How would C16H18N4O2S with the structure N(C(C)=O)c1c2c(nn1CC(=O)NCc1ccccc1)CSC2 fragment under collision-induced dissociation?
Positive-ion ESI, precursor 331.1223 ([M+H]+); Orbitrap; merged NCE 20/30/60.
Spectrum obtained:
65.038 = 2, 91.054 = 100 <C7H7+>, 108.055 = 5 <C5H6N3+>, 110.071 = 3 <C5H8N3+>, 125.016 = 3 <C5H5N2S+>, 136.050 = 3 <C6H6N3O+>,
150.066 = 4 <C7H8N3O+>, 152.028 = 5 <C6H6N3S+>, 154.043 = 15 <C6H8N3S+>, 167.093 = 12 <C7H11N4O+>, 179.038 = 3 <C7H7N4S+>, 182.038 = 3 <C7H8N3OS+>,
186.103 = 3 <C11H12N3+>, 196.054 = 3 <C8H10N3OS+>, 197.049 = 7 <C7H9N4OS+>, 209.103 = 12 <C9H13N4O2+>, 239.060 = 15 <C9H11N4O2S+>, 243.124 = 10 <C13H15N4O+>,
289.112 = 65 <C14H17N4OS+>, 331.122 = 26 <C16H19N4O2S+>
